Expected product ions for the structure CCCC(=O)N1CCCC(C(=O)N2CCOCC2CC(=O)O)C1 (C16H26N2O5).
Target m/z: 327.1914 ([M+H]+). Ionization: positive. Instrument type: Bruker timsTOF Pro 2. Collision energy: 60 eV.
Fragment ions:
mz_array = [69.0700, 82.0646, 84.0808, 86.0601, 91.0536, 94.0644, 112.0760, 146.0806, 171.0907]
intensity_array = [55, 33, 999, 181, 35, 24, 618, 38, 53]
Ion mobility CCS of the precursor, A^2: 174.6
